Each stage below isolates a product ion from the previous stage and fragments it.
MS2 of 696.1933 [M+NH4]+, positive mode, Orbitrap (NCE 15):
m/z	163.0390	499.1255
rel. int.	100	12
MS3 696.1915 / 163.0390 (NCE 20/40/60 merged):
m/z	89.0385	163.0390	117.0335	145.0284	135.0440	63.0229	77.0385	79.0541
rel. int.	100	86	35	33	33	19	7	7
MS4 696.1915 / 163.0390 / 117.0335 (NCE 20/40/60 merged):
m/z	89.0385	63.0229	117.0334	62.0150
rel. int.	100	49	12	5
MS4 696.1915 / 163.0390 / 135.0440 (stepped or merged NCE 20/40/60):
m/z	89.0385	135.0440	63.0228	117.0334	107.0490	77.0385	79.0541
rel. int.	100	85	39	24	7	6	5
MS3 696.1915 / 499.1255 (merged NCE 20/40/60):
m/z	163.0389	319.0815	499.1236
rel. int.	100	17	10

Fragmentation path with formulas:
C34H34NO15+, minus C25H27NO12 gives C9H7O3+, minus CH2O2 gives C8H5O+
C34H34NO15+, minus C25H27NO12 gives C9H7O3+, minus CO gives C8H7O2+
C34H34NO15+, minus C9H11NO4 gives C25H23O11+
- Top-ranked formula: C34H30O15
- Predicted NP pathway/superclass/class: Shikimates and Phenylpropanoids > Phenylpropanoids (C6-C3)
- Predicted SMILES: O=C(C=Cc1ccc(O)c(O)c1)OC1CC(O)(C(=O)O)CC(OC(=O)C=Cc2ccc(O)c(O)c2)C1OC(=O)C=Cc1ccc(O)c(O)c1
- So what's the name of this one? 3,4,5-tricaffeoylquinic acid
